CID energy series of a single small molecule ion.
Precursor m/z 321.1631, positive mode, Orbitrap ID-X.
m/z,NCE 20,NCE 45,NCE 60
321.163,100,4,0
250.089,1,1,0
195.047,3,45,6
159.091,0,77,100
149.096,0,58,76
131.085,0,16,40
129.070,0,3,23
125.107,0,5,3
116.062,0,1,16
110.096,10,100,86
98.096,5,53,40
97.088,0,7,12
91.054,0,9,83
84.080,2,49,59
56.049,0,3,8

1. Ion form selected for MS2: [M+H]+
2. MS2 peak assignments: 195.047 C10H11O2S+, 131.085 C10H11+, 129.070 C10H9+, 116.062 C9H8+, 110.096 C7H12N+, 98.096 C6H12N+, 97.088 C6H11N+, 91.054 C7H7+
3. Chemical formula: C17H24N2O2S
4. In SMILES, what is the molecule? O=S(=O)(c1ccc2c(c1)CCCC2)N1CC(N2CCCC2)C1
